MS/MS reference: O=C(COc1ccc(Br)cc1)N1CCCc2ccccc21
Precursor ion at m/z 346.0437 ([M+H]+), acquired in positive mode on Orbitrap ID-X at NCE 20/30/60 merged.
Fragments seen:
big peaks (30-100%): 118.065 [C8H8N+] / 132.080 [C9H10N+] / 133.088 [C9H11N+] / 146.096 [C10H12N+] / 174.091 [C11H12NO+] / 175.099 [C11H13NO+] / 346.043 [C17H17BrNO2+]
mid-size peaks (5-30%): 146.060 [C9H8NO+]
